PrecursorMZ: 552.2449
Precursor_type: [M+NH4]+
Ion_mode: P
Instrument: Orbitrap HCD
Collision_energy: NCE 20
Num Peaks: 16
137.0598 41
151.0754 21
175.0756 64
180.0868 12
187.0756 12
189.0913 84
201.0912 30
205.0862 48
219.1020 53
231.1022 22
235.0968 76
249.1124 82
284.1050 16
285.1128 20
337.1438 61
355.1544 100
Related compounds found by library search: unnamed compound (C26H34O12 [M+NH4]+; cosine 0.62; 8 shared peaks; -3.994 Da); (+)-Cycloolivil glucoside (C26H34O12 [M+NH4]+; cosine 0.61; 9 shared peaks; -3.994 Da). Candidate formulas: C17H36Cl2F4N6O4 (-0.1 ppm), C14H33F3N6O12 (+0.4 ppm), C27H34O11 (+1.8 ppm), C27H33F3N4S2 (+2.2 ppm), C14H36Cl2F3N10O2P (+4.0 ppm); 216 CHNOPSFCl formulas within 5 ppm. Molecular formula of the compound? C27H34O11. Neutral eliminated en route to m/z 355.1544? C6H15NO6. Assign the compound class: Lignan glycosides. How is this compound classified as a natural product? Shikimates and Phenylpropanoids; Lignans. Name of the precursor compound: Phillyrin. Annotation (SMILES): C1(CO)OC(Oc2ccc(C3OCC4C(c5ccc(OC)c(OC)c5)OCC34)cc2OC)C(O)C(O)C1O. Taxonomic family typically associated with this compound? Oleaceae.
